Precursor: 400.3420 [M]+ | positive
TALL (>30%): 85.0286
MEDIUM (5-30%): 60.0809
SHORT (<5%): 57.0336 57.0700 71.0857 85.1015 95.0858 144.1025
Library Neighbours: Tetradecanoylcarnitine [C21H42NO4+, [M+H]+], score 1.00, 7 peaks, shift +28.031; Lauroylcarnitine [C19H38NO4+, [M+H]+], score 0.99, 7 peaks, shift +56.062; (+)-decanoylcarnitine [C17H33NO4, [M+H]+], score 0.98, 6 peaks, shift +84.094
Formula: C23H46NO4+
Fragments: 85.0286 C4H5O2+; 60.0809 C3H10N+
Diagnostic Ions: 85.0286 = acylcarnitine marker; 60.0809 = protonated trimethylamine; 57.0700 = butyl cation
Class: Lipids and lipid-like molecules > Fatty Acyls > Fatty acid esters
Np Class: Fatty acids; Fatty esters; Fatty acyl carnitines
Groups: carboxylic acid; ester; quaternary ammonium; long alkyl chain
Smiles: CCCCCCCCCCCCCCCC(=O)OC(CC(=O)O)C[N+](C)(C)C
Name: Palmitoylcarnitine
Main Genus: Homo
Instrument: Orbitrap ID-X
Collision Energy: NCE 45%
